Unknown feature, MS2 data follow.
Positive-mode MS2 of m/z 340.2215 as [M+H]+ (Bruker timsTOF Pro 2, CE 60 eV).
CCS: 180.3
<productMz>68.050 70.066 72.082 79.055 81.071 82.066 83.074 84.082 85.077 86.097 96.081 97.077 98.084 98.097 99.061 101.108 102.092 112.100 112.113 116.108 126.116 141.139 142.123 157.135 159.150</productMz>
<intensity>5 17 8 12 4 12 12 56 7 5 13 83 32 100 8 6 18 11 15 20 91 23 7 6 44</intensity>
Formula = C15H28F3N3O2
Smiles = CCC(C)C(NC(=O)N1CCN(CC(C)O)CC1C)C(F)(F)F
